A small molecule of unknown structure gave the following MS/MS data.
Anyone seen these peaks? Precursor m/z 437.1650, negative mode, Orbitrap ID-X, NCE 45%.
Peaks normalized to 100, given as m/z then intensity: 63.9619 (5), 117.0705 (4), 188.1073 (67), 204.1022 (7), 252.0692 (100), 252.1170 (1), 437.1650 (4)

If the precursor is [M-H]-, then M = 437.1650 + 1.0073 = 438.1723 Da.
Exam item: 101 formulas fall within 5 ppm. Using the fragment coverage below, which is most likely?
C23H26N4O3S -0.7 ppm, 100%
C15H30N6O5S2 +0.8 ppm, 100%
C15H28ClFN8O2S -1.3 ppm, 100%
C17H27N8O2PS +1.7 ppm, 100%
Fragment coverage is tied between C23H26N4O3S and C15H30N6O5S2; the assignment is C23H26N4O3S (-0.7 ppm, RDBE 13).
Sub-formulas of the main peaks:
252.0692 C12H14NO3S-, loss of C11H11N3
188.1073 C12H14NO-, loss of C11H11N3O2S
117.0705 C9H9-, loss of C14H16N4O3S
63.9619 O2S-, loss of C23H25N4O
Likely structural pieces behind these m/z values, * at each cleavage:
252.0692 *S(=O)(=O)c1ccc2c(c1)CCN(C(C)=O)CC2
188.1073 *c1ccc2c(c1)CCN(C(C)=O)CC2
On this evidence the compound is 3-acetyl-N-[3-(3,5-dimethylphenyl)-1H-pyrazol-5-yl]-2,3,4,5-tetrahydro-1H-3-benzazepine-7-sulfonamide (C23H26N4O3S), SMILES CC(=O)N1CCc2ccc(S(=O)(=O)Nc3cc(-c4cc(C)cc(C)c4)[nH]n3)cc2CC1.
